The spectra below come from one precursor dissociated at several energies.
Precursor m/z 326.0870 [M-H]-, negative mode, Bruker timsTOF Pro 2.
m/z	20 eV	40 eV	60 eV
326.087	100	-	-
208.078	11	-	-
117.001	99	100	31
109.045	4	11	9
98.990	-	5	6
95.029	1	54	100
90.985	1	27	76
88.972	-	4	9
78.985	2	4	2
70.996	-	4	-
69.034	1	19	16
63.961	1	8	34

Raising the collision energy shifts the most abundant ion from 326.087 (C15H17FNO4S-) to 95.029 (C6H4F-).
fragments: 208.078 C11H11FNO2-; 117.001 C4H5O2S-; 109.045 C7H6F-; 95.029 C6H4F-; 90.985 C2H3O2S-; 63.961 O2S-
formula: C15H18FNO4S
smiles: C=CCN(Cc1ccc(F)cc1C(=O)O)C1CCS(=O)(=O)C1
